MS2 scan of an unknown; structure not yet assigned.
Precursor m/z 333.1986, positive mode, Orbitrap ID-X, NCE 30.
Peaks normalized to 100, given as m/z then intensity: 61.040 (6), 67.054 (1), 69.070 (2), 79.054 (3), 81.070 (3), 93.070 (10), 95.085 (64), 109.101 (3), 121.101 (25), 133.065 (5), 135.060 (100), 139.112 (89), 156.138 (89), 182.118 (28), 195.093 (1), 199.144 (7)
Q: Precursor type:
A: [M+H]+
Q: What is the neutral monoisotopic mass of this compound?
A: 332.1900
Q: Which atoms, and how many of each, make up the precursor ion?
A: C19H26FN2O2+
Q: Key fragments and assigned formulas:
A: 156.138 C9H18NO+, 139.112 C9H15O+, 135.060 C9H8F+
Q: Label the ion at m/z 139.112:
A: C9H15O+
Q: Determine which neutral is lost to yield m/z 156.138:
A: C10H8FNO
Q: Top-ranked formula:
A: C19H25FN2O2
Q: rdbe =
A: 8
Q: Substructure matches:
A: urea, benzene ring, aryl fluoride
Q: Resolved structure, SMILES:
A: c1ccc2c(c1F)CCC2NC(=O)NC1CCCC12CCOCC2
